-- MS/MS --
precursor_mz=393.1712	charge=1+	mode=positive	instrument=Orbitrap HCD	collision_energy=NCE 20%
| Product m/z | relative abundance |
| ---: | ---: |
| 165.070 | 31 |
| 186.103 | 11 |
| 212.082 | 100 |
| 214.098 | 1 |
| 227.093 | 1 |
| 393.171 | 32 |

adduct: [M+H]+
formula: C25H20N4O
class: Fluorenes
groups: urea; benzene ring; pyrimidine
smiles: Cc1ncc(NC(=O)NC2c3ccccc3-c3ccccc32)c(-c2ccccc2)n1
name: TrkA-IN-1
